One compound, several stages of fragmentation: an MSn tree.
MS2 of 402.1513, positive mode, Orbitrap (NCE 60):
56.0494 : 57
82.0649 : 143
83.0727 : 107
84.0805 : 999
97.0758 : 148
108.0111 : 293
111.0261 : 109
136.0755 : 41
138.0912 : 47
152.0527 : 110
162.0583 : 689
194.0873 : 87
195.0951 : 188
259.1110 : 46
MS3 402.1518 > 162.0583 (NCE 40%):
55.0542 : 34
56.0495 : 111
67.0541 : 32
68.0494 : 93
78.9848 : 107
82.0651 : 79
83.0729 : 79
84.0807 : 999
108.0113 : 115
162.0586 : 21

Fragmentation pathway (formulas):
C17H28N3O4S2+ -(C11H16N2O2S)-> C6H12NO2S+
1. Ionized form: [M+H]+
2. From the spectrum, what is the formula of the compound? C17H27N3O4S2
3. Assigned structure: CS(=O)(=O)N1CCC(C(=O)N2CCN(CC(O)c3cccs3)CC2)CC1
